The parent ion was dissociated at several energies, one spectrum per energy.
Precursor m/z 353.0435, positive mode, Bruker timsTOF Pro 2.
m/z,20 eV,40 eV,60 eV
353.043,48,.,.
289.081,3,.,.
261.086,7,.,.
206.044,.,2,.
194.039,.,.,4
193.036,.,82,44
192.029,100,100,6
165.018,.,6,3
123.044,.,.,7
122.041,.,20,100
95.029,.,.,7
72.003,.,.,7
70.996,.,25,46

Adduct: [M+H]+
Fragments: 192.029 C10H7FNS+
Formula: C15H13FN2O3S2
Name: 5-({[2-(4-fluorophenyl)-1,3-thiazol-4-yl]methanesulfonyl}methyl)-3-methyl-1,2-oxazole
Smiles: Cc1cc(CS(=O)(=O)Cc2csc(-c3ccc(F)cc3)n2)on1
